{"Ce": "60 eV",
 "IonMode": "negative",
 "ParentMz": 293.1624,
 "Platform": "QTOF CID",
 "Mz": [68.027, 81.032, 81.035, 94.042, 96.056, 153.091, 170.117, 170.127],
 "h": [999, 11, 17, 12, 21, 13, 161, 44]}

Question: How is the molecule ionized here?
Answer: [M-H]-
Question: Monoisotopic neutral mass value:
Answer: 294.1692
Question: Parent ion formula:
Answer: C14H21N4O3-
Question: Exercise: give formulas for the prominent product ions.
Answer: 170.117 C9H16NO2-, 68.027 C2H2N3-
Question: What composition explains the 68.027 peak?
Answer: C2H2N3-
Question: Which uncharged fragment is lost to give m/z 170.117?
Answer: C5H5N3O
Question: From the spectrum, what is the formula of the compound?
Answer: C14H22N4O3
Question: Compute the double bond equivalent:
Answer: 6
Question: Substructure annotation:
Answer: carboxylic acid; amide
Question: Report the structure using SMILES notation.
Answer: CC(C(=O)NC(CC1CCCCC1)C(=O)O)n1cncn1
